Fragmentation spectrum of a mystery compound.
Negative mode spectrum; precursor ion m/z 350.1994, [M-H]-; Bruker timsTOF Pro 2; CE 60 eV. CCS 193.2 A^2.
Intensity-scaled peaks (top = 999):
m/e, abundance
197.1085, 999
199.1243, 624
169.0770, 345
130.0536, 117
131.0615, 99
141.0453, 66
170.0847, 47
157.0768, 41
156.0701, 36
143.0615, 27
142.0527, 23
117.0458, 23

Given [M-H]-, one obtains M = 350.1994 + 1.0073 = 351.2067 Da.
Got 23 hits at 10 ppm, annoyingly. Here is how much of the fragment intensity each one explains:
C17H26FN5O2 -1.1 ppm, 99%
C12H27ClFN9 +1.4 ppm, 73%
C20H25N5O +2.2 ppm, 98%
C18H30N3O2P -2.5 ppm, 99%
C17H29N5OS -7.4 ppm, 98%
Candidate C20H25N5O preferred (+2.2 ppm, RDBE 11); candidates such as C17H26FN5O2 achieve the same coverage only with more heteroatom kinds.
Fragment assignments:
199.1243 C13H15N2-, loss of C7H9N3O
197.1085 C13H13N2-, loss of C7H11N3O
170.0847 C11H10N2-, loss of C9H14N3O
169.0770 C11H9N2-, loss of C9H15N3O
157.0768 C10H9N2-, loss of C10H15N3O
156.0701 C10H8N2-, loss of C10H16N3O
141.0453 C9H5N2-, loss of C11H19N3O
131.0615 C8H7N2-, loss of C12H17N3O
130.0536 C8H6N2-, loss of C12H18N3O
Possible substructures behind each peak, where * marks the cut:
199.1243 *n1c(C2CCCCC2)nc2ccccc21
197.1085 *n1c(C2CCCCC2)nc2ccccc21
131.0615 *Cn1c(*)nc2ccccc21
130.0536 *Cn1c(*)nc2ccccc21
So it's n1(CC(=O)Nc2cn(C)nc2C)c(C2CCCCC2)nc2ccccc21, which fits C20H25N5O.
